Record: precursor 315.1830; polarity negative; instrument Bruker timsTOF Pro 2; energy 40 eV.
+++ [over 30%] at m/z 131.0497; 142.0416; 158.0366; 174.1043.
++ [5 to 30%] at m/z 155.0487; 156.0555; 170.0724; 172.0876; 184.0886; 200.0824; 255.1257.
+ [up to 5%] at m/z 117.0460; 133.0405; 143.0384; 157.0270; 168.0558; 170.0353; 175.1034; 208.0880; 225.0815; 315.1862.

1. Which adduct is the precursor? [M-H]-
2. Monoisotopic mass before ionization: 316.1899
3. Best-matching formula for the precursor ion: C17H23N4O2-
4. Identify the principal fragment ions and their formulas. 174.1043 C10H12N3-; 158.0366 C8H4N3O-; 142.0416 C8H4N3-
5. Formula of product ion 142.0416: C8H4N3-
6. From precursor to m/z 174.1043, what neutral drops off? C7H11NO2
7. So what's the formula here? C17H24N4O2
8. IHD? 8
9. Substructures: amide, tertiary amine, aniline nitrogen, nitrile, benzene ring, morpholine
10. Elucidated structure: O=C(Nc1cc(C#N)ccc1NCCC)C1CN(CC)CCO1
